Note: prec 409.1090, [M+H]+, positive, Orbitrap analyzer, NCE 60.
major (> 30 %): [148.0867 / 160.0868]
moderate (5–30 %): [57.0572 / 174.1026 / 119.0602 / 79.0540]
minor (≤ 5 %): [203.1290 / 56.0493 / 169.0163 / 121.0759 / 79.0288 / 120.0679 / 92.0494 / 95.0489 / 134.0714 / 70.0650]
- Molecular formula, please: C18H21ClN4O3S
- Output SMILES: COc1ccc(S(=O)(=O)N(C)C2CN(c3ccc(C4CC4)nn3)C2)cc1Cl
